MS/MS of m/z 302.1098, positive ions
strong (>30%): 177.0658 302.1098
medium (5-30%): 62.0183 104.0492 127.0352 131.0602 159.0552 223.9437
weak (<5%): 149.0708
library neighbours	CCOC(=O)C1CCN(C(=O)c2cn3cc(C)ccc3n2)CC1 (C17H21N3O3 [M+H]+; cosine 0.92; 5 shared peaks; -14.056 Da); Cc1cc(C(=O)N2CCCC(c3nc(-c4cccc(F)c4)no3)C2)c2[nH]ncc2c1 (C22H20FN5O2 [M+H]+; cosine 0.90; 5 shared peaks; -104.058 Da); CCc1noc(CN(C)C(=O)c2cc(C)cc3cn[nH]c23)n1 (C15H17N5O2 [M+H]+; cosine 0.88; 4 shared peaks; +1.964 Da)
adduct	[M+H]+
candidate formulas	C16H13F2N3O (-0.5 ppm), C8H15ClF3N7 (-1.4 ppm), C11H25ClNO2PS (-2.3 ppm), C18H17ClFN (-2.8 ppm); 20 CHNOPSFCl formulas within 5 ppm
formula	C16H13F2N3O
fragments	159.0552 C9H7N2O+; 131.0602 C8H7N2+; 127.0352 C7H5F2+; 104.0492 C7H6N+
smiles	c1(F)cc(F)cc(CNC(=O)c2cn3cccc(C)c3n2)c1
name	N-[(3,5-DIFLUOROPHENYL)METHYL]-8-METHYLIMIDAZO[1,2-A]PYRIDINE-2-CARBOXAMIDE
instrument	Orbitrap ID-X
collision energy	NCE 20/30/60 merged
